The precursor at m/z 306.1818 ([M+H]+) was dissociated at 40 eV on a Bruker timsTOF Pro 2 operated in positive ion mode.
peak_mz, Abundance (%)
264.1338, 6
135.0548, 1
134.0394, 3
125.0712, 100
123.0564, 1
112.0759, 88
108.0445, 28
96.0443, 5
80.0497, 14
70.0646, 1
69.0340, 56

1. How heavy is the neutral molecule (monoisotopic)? 305.1739
2. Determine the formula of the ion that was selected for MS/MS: C16H24N3O3+
3. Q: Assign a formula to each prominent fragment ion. 125.0712 C6H9N2O+, 112.0759 C6H10NO+, 69.0340 C4H5O+
4. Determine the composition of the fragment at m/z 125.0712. C6H9N2O+
5. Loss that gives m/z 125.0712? C10H15NO2
6. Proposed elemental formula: C16H23N3O3
7. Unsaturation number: 7
8. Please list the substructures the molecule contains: amide; pyridine; piperidine
9. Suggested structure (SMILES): O=C(Nc1cc(C)ccn1)C1CCN(C(=O)COCC)CC1
